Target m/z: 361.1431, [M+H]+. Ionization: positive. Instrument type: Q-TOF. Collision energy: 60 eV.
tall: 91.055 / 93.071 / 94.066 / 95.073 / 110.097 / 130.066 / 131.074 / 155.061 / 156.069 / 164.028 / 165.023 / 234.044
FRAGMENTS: 234.044 C11H9ClN3O+; 110.097 C7H12N+; 95.073 C6H9N+
FORMULA: C18H21ClN4O2
SMILES: c1c(NC(=O)NC23CC2COC3(C)C)nn(-c2cccc(Cl)c2)c1C
